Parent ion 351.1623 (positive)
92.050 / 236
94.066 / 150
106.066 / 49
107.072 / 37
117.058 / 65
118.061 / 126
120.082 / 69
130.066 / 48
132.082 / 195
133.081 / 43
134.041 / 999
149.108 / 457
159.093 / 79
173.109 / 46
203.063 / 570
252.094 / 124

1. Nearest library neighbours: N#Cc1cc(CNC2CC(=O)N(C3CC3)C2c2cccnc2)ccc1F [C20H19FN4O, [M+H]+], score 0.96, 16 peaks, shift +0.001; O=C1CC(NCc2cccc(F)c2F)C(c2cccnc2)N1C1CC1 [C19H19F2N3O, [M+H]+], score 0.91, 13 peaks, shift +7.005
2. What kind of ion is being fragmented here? [M+H]+
3. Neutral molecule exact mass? 350.1543
4. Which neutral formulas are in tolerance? C13H25F3O7 (-0.6 ppm), C20H19FN4O (+2.1 ppm), C12H20F6N4O (+2.6 ppm), C11H22F4N4O4 (-7.7 ppm); 63 CHNOPSFCl formulas within 10 ppm
5. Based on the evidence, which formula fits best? C20H19FN4O
6. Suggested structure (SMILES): N#Cc1ccc(F)c(CNC2CC(=O)N(C3CC3)C2c2cccnc2)c1
7. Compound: 3-({[(2S,3R)-1-cyclopropyl-5-oxo-2-(pyridin-3-yl)pyrrolidin-3-yl]amino}methyl)-4-fluorobenzonitrile
8. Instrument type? Bruker timsTOF Pro 2
9. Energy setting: 40 eV
10. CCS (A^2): 181.4
